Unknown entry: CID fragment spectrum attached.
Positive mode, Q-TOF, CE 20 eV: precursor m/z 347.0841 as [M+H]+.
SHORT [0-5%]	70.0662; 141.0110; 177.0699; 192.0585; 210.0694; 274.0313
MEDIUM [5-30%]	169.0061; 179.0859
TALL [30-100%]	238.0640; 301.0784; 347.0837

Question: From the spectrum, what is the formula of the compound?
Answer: C14H19ClN2O4S
Question: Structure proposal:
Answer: CCNS(=O)(=O)C1CCN(C(C(=O)O)c2cccc(Cl)c2)C1
